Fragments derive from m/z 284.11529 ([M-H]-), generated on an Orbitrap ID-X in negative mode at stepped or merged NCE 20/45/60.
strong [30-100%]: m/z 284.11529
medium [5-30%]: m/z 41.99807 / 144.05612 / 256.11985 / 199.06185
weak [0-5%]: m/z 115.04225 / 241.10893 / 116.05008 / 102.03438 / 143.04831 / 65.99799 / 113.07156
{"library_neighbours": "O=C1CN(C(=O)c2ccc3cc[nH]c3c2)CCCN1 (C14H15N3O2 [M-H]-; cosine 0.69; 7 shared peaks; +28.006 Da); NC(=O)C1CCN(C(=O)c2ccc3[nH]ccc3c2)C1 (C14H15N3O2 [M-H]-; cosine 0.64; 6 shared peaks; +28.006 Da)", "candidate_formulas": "C14H15N5O2 (0.0 ppm), C10H20FNO7 (+0.7 ppm), C13H19NO6 (+4.7 ppm); 11 CHNOPSFCl formulas within 5 ppm", "formula": "C14H15N5O2", "groups": "amide, lactam, pyridine, pyrazole", "smiles": "O=C1CN(C(=O)c2cn[nH]c2-c2ccncc2)CCCN1"}
